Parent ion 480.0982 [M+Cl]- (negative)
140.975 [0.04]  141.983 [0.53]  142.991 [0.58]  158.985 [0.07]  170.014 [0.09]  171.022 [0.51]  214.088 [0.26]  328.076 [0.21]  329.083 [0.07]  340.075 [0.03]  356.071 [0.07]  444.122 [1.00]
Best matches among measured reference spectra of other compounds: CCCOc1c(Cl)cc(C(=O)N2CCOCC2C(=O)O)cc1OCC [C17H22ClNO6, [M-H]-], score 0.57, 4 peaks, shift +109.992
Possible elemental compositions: C23H24ClNO6 (-0.9 ppm), C23H28NO2PS2 (-2.5 ppm), C21H24Cl2F3N3 (-2.6 ppm); 123 CHNOPSFCl formulas within 5 ppm
MolecularFormula: C23H24ClNO6
For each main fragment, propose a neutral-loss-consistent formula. 444.122 C23H23ClNO6-, 356.071 C19H15ClNO4-, 328.076 C18H15ClNO3-, 214.088 C13H12NO2-, 171.022 C8H8ClO2-
Molecular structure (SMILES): C1CCC2=C(C1=O)C(c1cc(Cl)c(OCC(=O)O)c(OCC)c1)C1=C(CCCC1=O)N2
What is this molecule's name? [2-chloro-4-(1,8-dioxo-1,2,3,4,5,6,7,8,9,10-decahydro-9-acridinyl)-6-ethoxyphenoxy]acetic acid
Instrument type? Orbitrap ID-X
CE: NCE 15/20/60 merged
